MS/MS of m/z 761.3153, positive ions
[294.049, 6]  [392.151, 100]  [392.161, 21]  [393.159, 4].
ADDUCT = [2M+Na]+
NEUTRAL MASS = 369.1623
FORMULA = C19H23N5OS
INSTRUMENT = Bruker timsTOF Pro 2
COLLISION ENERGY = 60 eV
CCS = 281.7
